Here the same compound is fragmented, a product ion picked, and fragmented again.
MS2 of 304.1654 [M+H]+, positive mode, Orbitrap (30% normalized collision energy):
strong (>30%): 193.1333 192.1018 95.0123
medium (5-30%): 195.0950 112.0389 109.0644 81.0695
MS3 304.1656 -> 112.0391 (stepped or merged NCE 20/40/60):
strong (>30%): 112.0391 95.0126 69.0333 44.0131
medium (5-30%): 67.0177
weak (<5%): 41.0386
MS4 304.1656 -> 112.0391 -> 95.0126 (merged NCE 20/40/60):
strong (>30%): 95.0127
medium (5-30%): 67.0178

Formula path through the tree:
C16H22N3O3+ -(C11H16N2O)-> C5H6NO2+ -(H3N)-> C5H3O2+
formula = C16H21N3O3
smiles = CC(C)c1noc(C2(NC(=O)c3ccoc3)CCCCC2)n1
name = N-{1-[3-(PROPAN-2-YL)-1,2,4-OXADIAZOL-5-YL]CYCLOHEXYL}FURAN-3-CARBOXAMIDE
